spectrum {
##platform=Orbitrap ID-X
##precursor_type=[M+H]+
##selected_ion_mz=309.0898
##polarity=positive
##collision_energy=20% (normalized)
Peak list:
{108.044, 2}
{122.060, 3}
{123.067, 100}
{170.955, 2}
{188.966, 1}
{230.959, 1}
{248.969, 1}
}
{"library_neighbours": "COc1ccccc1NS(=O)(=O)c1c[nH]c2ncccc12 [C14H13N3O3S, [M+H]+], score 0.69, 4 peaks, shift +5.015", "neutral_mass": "308.0831", "candidate_formulas": "C15H9FN6O (+1.1 ppm), C14H16N2O4S (-1.8 ppm), C14H22ClFS2 (-3.3 ppm), C15H17O5P (+3.8 ppm), C13H19F2O2PS (+4.5 ppm); 34 CHNOPSFCl formulas within 5 ppm", "formula": "C14H16N2O4S", "rdbe": "8", "groups": "methoxy; aniline nitrogen; sulfonamide; benzene ring", "smiles": "COc1ccc(NS(=O)(=O)c2cc(N)ccc2OC)cc1"}
